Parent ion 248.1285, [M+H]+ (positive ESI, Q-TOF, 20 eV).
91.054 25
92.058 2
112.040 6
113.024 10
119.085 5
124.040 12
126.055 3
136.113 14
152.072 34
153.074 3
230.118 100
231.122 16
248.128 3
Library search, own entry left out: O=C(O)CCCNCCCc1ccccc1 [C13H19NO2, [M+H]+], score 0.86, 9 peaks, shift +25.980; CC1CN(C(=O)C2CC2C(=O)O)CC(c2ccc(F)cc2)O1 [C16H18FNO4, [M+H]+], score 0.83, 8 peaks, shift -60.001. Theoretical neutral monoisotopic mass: 247.1208. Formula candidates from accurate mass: C7H17N7OS (-1.2 ppm), C14H17NO3 (+1.5 ppm), C12H19F2NS (+2.4 ppm), C11H18FNO4 (-3.1 ppm), C9H17F4NO2 (+6.8 ppm); 9 CHNOPSFCl formulas within 10 ppm. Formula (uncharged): C14H17NO3. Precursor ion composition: C14H18NO3+. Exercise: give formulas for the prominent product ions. 230.118 C14H16NO2+; 152.072 C8H10NO2+; 136.113 C9H14N+; 124.040 C6H6NO2+; 119.085 C9H11+; 113.024 C5H5O3+; 112.040 C5H6NO2+; 91.054 C7H7+. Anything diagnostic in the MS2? 91.054 = benzyl/tropylium. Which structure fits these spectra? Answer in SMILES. O=C(O)C1CC1C(=O)NCCCc1ccccc1.
